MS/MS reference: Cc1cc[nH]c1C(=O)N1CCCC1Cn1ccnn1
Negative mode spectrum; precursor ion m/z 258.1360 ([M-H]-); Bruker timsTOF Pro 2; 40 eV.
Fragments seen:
68.026[999] C2H2N3-; 80.051[71] C5H6N-; 105.046[43] C6H5N2-; 123.055[109] C6H7N2O-; 123.093[47] C7H11N2-; 189.104[35] C11H13N2O-
